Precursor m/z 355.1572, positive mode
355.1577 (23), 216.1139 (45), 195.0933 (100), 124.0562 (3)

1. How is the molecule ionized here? [M+H]+
2. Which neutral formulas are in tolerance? C19H19FN4O2 (+2.0 ppm), C19H28ClO2P (-4.6 ppm), C19H24F2O2S (+9.6 ppm); 68 CHNOPSFCl formulas within 10 ppm
3. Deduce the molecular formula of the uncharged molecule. C19H19FN4O2
4. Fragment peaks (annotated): 195.0933 C10H12FN2O+
5. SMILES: CN(CCC(=O)Nc1ccccc1C#N)CC(=O)Nc1cccc(F)c1
6. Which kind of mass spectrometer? Bruker timsTOF Pro 2
7. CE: 20 eV
8. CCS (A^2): 185.7
